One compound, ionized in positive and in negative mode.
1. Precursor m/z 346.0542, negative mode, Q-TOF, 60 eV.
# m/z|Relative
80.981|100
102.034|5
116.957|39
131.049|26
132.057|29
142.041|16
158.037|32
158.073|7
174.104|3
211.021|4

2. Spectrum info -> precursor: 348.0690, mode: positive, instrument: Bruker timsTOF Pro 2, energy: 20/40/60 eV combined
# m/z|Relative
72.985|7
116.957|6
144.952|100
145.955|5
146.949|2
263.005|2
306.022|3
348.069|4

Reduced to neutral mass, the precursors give 347.0615 from 346.0542 as [M-H]-; 347.0617 from 348.0690 as [M+H]+.
Formula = C15H14ClN5OS
Fragments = from the [M-H]- precursor, 158.073 C9H8N3-; 116.957 C4H2ClS-; 102.034 C7H4N-; 80.981 C4HS-
Smiles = CC(C)n1nnnc1-c1ccccc1NC(=O)c1ccc(Cl)s1
